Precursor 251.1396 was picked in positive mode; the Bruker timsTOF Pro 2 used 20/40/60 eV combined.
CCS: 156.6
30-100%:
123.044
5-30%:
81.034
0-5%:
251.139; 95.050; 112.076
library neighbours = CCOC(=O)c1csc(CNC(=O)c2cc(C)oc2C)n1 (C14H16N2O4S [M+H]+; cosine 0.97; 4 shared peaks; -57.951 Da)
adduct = [M+H]+
candidate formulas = C13H18N2O3 (+2.3 ppm), C11H20F2N2S (+3.2 ppm), C11H23O4P (-4.3 ppm), C13H18F4 (-8.6 ppm); 10 CHNOPSFCl formulas within 10 ppm
formula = C13H18N2O3
fragments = 123.044 C7H7O2+, 81.034 C5H5O+
smiles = O=C(N)C1CCN(C(=O)c2cc(C)oc2C)CC1
name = 1-(2,5-dimethylfuran-3-carbonyl)piperidine-4-carboxamide
